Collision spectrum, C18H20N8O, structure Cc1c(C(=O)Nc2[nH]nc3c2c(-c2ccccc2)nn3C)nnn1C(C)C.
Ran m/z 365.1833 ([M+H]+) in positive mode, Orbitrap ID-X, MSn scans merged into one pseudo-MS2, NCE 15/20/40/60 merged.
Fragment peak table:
169.1084:100
170.0925:90
197.0822:49
42.0338:42
170.0713:32
84.0807:31
127.0416:14
365.1828:12
110.0348:12
54.0338:11
152.0819:10
116.0494:7
82.0287:7
127.0614:6
95.0490:5
56.0495:4
